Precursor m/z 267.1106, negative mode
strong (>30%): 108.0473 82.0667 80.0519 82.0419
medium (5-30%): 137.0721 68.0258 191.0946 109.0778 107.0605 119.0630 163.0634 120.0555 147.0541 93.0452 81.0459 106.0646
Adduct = [M-H]-
Formula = C11H16N4O4
Fragments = 108.0473 C6H6NO-; 82.0667 C5H8N-; 82.0419 C3H4N3-; 80.0519 C5H6N-; 68.0258 C2H2N3-
Smiles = COCC1(C(=O)O)CCCN1C(=O)c1cnnn1C
Instrument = Bruker timsTOF Pro 2
Collision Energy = 40 eV
Ccs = 156.8
